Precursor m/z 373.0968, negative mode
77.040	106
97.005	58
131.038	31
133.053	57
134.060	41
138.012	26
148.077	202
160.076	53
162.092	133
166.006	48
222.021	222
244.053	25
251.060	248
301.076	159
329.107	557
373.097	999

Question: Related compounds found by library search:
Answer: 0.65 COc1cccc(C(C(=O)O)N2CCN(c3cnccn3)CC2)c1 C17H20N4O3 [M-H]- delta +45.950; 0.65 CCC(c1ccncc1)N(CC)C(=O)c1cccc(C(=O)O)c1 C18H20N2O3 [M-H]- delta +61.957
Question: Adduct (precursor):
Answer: [M-H]-
Question: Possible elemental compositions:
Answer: C19H19ClN2O4 (+2.0 ppm), C16H26Cl2F2OS (-2.3 ppm), C16H21F2N2O2PS (+3.0 ppm), C16H19FO9 (+7.4 ppm); 137 CHNOPSFCl formulas within 10 ppm
Question: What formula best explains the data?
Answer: C19H19ClN2O4
Question: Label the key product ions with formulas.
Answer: 329.107 C18H18ClN2O2-, 301.076 C16H14ClN2O2-, 251.060 C12H12ClN2O2-, 166.006 C8H5ClNO-, 162.092 C10H12NO-, 160.076 C10H10NO-, 148.077 C9H10NO-, 77.040 C6H5-
Question: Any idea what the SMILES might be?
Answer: CCN(CC(=O)NCc1ccc(Cl)cc1)C(=O)c1ccc(C(=O)O)cc1
Question: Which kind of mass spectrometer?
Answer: Bruker timsTOF Pro 2
Question: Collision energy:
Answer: stepped 20/40/60 eV
Question: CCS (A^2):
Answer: 191.2
